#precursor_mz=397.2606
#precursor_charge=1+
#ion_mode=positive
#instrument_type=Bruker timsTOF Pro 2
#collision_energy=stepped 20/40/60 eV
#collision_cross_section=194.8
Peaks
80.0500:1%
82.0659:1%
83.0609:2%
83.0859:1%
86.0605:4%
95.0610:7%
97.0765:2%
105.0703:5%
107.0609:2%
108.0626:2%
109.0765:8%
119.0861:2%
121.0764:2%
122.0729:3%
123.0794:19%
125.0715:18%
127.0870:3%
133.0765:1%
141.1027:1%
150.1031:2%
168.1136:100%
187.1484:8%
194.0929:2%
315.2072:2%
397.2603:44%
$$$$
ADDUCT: [M+H]+
PRECURSOR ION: C23H33N4O2+
FRAGMENTS: 187.1484 C14H19+, 168.1136 C8H14N3O+, 125.0715 C6H9N2O+, 109.0765 C6H9N2+, 95.0610 C5H7N2+
FORMULA: C23H32N4O2
RDBE: 10
SMILES: Cn1cc(C2CN(C(=O)NCCc3ccc(C4CCCCC4)cc3)CCO2)cn1
